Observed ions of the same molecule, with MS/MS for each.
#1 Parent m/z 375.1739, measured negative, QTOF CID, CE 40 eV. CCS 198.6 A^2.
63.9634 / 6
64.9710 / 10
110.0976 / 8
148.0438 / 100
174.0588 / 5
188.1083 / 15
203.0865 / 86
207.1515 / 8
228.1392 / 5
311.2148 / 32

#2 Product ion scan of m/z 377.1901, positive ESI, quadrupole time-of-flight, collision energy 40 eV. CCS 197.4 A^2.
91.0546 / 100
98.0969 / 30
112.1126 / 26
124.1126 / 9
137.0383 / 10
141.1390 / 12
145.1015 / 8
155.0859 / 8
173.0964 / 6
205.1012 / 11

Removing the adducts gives 376.1812 from 375.1739 as [M-H]-, 376.1828 from 377.1901 as [M+H]+.
{"formula": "C20H28N2O3S", "fragments": "from the [M+H]+ precursor, 155.0859 C12H11+; 124.1126 C8H14N+; 112.1126 C7H14N+; 98.0969 C6H12N+; 91.0546 C7H7+", "smiles": "O=C(CC1CC(c2ccccc2)C1)N1CC(S(=O)(=O)NC2CCCC2)C1"}
